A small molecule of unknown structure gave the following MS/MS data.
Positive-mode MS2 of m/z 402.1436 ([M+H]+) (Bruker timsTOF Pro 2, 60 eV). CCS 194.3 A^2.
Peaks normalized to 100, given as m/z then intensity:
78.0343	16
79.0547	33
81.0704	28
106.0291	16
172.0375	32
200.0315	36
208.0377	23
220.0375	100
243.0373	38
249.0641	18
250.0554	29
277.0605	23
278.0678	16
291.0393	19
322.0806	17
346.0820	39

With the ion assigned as [M+H]+, the free molecule has mass 402.1436 - 1.0073 = 401.1363.
Accurate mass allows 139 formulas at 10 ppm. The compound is C21H18F3N3O2 (+3.0 ppm, 13 rings plus double bonds).
Sub-formulas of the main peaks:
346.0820 C17H11F3N3O2+, loss of C4H8
322.0806 C15H11F3N3O2+, loss of C6H8
291.0393 C14H6F3N2O2+, loss of C7H13N
277.0605 C14H8F3N2O+, loss of C7H11NO
249.0641 C13H8F3N2+, loss of C8H11NO2
81.0704 C6H9+, loss of C15H10F3N3O2
79.0547 C6H7+, loss of C15H12F3N3O2
Structure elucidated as Cc1noc2nc(-c3cccc(C(F)(F)F)c3)cc(C(=O)N3CC4CC3(C)C4)c12; its formula is C21H18F3N3O2.
